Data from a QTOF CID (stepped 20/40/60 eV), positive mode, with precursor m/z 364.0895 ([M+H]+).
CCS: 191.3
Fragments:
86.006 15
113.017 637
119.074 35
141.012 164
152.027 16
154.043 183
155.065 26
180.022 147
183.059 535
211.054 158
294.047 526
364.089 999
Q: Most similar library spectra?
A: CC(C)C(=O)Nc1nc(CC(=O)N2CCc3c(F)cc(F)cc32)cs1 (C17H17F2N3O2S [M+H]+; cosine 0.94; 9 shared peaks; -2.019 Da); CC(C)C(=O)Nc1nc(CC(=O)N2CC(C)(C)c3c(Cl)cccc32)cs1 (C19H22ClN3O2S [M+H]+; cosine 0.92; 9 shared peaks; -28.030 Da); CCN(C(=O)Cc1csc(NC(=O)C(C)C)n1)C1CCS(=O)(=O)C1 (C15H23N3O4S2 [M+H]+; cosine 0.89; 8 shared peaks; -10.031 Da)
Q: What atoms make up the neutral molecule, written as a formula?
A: C17H18ClN3O2S
Q: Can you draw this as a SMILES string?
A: CC(C)C(=O)Nc1nc(CC(=O)N2CCc3ccc(Cl)cc32)cs1
Q: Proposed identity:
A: N-{4-[2-(6-chloro-2,3-dihydro-1H-indol-1-yl)-2-oxoethyl]-1,3-thiazol-2-yl}-2-methylpropanamide
